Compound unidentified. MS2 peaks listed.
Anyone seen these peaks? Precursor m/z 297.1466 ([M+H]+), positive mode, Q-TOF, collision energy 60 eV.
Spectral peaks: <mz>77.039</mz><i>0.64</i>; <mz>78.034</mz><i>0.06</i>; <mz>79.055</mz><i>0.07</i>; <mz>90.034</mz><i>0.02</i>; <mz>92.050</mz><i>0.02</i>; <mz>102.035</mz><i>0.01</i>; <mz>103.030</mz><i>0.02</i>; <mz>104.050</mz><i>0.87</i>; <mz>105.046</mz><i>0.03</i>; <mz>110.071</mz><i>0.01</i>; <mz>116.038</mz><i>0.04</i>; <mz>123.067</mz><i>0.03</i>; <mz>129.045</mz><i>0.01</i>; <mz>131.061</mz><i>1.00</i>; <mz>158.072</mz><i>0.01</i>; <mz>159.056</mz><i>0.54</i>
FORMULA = C15H16N6O
NAME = 3-methyl-7-{7-methylimidazo[1,2-a]pyridine-2-carbonyl}-5H,6H,7H,8H-[1,2,4]triazolo[4,3-a]pyrazine
SMILES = c12cc(C)ccn1cc(C(=O)N1CCn3c(C)nnc3C1)n2
